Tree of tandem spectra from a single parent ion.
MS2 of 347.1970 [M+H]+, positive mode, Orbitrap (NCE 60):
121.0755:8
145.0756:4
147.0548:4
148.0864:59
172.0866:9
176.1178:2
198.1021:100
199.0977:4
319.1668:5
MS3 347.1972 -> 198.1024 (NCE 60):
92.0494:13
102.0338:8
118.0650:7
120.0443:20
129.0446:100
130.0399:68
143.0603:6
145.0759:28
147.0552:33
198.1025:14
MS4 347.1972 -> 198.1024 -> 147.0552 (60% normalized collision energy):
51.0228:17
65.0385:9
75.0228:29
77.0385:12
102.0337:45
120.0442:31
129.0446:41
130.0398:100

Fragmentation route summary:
C20H23N6+ -(C8H11N3)-> C12H12N3+
FORMULA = C20H22N6
SMILES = C1CN(c2cnc3ccccc3n2)CCN1c1cc(C2CCC2)ncn1
NAME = 2-[4-(6-Cyclobutylpyrimidin-4-yl)piperazin-1-yl]quinoxaline
